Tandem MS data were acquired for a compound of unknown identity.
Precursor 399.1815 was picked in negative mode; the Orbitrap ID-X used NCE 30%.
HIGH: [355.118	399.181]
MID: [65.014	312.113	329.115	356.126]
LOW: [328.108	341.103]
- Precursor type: [M-H]-
- Neutral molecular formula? C24H24N4O2
- Proposed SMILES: Cc1[nH]nc2c1C(c1cc(CO)cc(-c3ccccc3)c1)(C(C)C)C(C#N)=C(N)O2
- Compound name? SHIN1
